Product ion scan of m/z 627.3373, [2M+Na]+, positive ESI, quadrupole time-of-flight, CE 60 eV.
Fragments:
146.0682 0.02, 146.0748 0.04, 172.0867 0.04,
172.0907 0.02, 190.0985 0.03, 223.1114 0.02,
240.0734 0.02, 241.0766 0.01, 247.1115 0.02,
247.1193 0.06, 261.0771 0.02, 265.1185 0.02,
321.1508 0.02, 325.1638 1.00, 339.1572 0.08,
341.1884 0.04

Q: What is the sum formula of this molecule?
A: C16H22N4O2
Q: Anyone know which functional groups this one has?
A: amide, lactam
Q: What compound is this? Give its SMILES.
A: CC(C)(C)N1CC(C(=O)Nc2nccnc2C2CC2)CC1=O
